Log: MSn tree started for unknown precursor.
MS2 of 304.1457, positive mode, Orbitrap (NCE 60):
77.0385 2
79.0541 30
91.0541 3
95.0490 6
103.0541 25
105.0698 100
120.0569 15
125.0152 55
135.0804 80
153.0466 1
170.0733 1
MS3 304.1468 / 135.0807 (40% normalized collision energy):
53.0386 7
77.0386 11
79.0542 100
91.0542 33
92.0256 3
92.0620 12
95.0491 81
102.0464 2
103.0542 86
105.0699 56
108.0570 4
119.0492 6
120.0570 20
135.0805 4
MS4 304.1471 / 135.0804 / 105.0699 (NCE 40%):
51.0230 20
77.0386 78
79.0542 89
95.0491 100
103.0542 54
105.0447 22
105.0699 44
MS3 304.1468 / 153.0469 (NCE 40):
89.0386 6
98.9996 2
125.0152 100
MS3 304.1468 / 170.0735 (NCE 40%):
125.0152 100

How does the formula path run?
C18H23ClNO+, minus C9H12ClN gives C9H11O+, minus CH2O gives C8H9+
C18H23ClNO+, minus C9H13NO gives C9H10Cl+
C18H23ClNO+, minus C9H10O gives C9H13ClN+
adduct	[M+H]+
formula	C18H22ClNO
name	Tecalcet
smiles	c1cccc(Cl)c1CCCNC(C)c1cccc(OC)c1
